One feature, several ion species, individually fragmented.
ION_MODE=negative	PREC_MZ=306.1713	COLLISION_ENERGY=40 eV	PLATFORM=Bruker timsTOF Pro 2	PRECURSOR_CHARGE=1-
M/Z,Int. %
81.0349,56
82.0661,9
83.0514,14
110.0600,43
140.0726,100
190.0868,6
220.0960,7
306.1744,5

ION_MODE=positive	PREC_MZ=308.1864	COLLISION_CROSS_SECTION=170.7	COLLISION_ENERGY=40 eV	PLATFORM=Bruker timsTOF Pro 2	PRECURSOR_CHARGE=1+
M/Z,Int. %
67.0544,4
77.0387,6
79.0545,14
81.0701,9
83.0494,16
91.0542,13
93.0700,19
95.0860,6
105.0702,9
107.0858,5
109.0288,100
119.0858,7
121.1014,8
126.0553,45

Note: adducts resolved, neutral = 307.1786 from 306.1713 as [M-H]-; 307.1791 from 308.1864 as [M+H]+.
formula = C17H25NO4
fragments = from the [M+H]+ precursor, 126.0553 C6H8NO2+, 109.0288 C6H5O2+, 93.0700 C7H9+, 83.0494 C5H7O+, 79.0545 C6H7+
smiles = Cc1ccc(C(=O)NC(C2CCOCC2)C2(CO)CCC2)o1
